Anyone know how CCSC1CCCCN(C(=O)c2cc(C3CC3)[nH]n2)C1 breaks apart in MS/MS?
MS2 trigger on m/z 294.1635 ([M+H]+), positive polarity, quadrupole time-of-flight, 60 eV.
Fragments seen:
- s [>30%]: 77.039 [C6H5+]; 135.056 [C7H7N2O+]
- m [5-30%]: 79.054 [C6H7+]; 80.050 [C5H6N+]; 81.070 [C6H9+]
- w [<5%]: 79.018 [C5H3O+]; 98.096 [C6H12N+]; 67.030 [C3H3N2+]
CCS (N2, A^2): 170.1
